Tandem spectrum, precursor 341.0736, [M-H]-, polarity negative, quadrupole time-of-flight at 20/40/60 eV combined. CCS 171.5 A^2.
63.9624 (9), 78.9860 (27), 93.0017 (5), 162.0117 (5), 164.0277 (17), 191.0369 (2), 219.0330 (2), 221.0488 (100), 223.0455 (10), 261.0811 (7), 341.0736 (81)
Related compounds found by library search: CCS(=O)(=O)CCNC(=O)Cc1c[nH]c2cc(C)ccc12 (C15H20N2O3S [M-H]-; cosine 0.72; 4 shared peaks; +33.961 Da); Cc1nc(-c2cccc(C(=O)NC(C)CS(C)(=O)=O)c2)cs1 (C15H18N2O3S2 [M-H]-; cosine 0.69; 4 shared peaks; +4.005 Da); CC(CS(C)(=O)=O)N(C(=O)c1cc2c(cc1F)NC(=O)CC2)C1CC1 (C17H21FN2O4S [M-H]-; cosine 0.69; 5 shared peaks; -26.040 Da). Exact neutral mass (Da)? 342.0805. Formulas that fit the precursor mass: C12H13F2N6O2P (+0.9 ppm), C15H19ClN2O3S (+1.1 ppm), C11H12F2N8OS (-4.1 ppm), C11H18ClF2N4O2P (-4.4 ppm); 103 CHNOPSFCl formulas within 10 ppm. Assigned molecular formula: C15H19ClN2O3S. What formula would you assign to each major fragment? 261.0811 C14H14ClN2O-, 221.0488 C11H10ClN2O-, 164.0277 C9H7ClN-, 162.0117 C9H5ClN-, 93.0017 C2H5O2S-, 78.9860 CH3O2S-, 63.9624 O2S-. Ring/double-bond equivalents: 7. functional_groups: amide; sulfone; benzene ring; indole; aryl chloride. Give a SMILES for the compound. CC(CS(C)(=O)=O)N(C)C(=O)Cc1c[nH]c2cc(Cl)ccc12.
